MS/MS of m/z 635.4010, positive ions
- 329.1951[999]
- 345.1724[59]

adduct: [2M+Na]+
formula: C16H26N4O2
fragments: 329.1951 C16H26N4NaO2+
instrument: Bruker timsTOF Pro 2
collision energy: 20 eV
ccs: 247.3
